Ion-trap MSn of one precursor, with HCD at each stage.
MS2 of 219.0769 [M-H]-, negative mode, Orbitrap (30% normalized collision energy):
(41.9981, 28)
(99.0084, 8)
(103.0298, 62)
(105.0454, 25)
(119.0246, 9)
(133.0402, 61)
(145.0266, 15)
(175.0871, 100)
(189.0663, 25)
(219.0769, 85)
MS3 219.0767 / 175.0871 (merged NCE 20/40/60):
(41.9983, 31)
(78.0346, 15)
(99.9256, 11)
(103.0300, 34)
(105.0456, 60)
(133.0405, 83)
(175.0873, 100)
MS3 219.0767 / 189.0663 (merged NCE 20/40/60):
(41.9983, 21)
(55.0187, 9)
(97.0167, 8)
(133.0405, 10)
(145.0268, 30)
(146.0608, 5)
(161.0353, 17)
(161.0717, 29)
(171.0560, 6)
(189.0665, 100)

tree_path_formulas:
C11H11N2O3-, minus CO2 gives C10H11N2O-
C11H11N2O3-, minus CH2O gives C10H9N2O2-
- So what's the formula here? C11H12N2O3
- Putative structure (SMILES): O=C(O)C1CC(=O)N(Cc2cccnc2)C1
